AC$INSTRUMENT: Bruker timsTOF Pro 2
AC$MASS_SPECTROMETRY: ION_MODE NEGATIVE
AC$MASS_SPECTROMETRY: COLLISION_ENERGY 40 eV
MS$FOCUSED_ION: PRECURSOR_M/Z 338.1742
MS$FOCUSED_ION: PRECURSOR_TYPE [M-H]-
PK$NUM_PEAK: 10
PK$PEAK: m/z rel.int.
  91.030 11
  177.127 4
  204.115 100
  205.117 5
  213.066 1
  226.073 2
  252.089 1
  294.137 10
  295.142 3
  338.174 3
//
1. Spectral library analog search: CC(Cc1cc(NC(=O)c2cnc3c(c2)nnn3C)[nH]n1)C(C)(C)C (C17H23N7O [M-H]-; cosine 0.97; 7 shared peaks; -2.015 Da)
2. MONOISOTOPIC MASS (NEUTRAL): 339.1808
3. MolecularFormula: C17H21N7O
4. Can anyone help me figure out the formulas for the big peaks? 204.115 C11H14N3O-; 91.030 C5H3N2-
5. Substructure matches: amide, pyridine, pyrazole
6. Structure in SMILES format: Cn1nnc2cc(C(=O)Nc3cc(C4CCCCCC4)[nH]n3)cnc21
7. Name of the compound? N-(5-cycloheptyl-1H-pyrazol-3-yl)-3-methyl-3H-[1,2,3]triazolo[4,5-b]pyridine-6-carboxamide
